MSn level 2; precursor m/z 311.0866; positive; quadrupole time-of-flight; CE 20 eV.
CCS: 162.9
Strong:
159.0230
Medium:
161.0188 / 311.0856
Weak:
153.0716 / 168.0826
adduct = [M+H]+
formula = C14H15FN2O3S
rdbe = 8
smiles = COc1ccc(C(C)NS(=O)(=O)c2cccnc2)cc1F
name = N-[1-(3-fluoro-4-methoxyphenyl)ethyl]pyridine-3-sulfonamide
